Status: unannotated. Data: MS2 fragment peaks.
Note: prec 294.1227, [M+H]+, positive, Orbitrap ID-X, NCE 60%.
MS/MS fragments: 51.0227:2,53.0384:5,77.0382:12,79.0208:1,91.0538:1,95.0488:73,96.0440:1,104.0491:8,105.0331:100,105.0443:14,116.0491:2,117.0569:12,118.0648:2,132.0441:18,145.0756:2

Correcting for [M+H]+, the parent compound comes out at 294.1227 - 1.0073 = 293.1154 Da.
Within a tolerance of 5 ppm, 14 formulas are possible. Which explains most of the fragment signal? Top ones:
C12H15F4N3O +1.0 ppm, 91%
C10H12FN9O +1.8 ppm, 100%
C17H15N3O2 -3.4 ppm, 100%
C8H17FN7O2P -3.8 ppm, 92%
Tie-break: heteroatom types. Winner C17H15N3O2 (-3.4 ppm, RDBE 12); runner-up C10H12FN9O needs more element kinds.
My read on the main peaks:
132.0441 C8H6NO+, loss of C9H10N2O
117.0569 C8H7N+, loss of C9H9N2O2
105.0331 C7H5O+, loss of C10H11N3O; benzoyl
104.0491 C7H6N+, loss of C10H10N2O2
77.0382 C6H5+, loss of C11H11N3O2; phenyl
Suggested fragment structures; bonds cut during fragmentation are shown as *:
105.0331 *C(=O)c1ccccc1
104.0491 *NC(*)c1ccccc1
Confirmed: Cc1noc(C(NC(=O)c2ccccc2)c2ccccc2)n1 (C17H15N3O2).
